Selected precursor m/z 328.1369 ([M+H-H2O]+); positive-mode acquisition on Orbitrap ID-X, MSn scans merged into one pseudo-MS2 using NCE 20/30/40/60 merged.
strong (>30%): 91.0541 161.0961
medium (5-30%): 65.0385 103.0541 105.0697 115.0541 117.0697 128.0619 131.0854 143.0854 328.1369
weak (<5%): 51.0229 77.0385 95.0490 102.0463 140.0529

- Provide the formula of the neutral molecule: C19H23NO3S
- Annotate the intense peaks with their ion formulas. 161.0961 C11H13O+; 143.0854 C11H11+; 131.0854 C10H11+; 128.0619 C10H8+; 117.0697 C9H9+; 105.0697 C8H9+; 103.0541 C8H7+; 91.0541 C7H7+
- Fingerprint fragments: 77.0385 = phenyl
- Suggested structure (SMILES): CC(O)(CNC(=O)C1(c2ccccc2)CCOCC1)c1cccs1
